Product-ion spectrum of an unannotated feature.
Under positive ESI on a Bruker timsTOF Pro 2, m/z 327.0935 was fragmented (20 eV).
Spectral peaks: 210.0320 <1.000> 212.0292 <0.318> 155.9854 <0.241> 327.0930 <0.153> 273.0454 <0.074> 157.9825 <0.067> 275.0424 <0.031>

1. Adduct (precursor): [M+H]+
2. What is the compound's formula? C15H19ClN2O2S
3. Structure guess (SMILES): O=C(c1cnc(OCC2CC2)c(Cl)c1)N1CCCSCC1
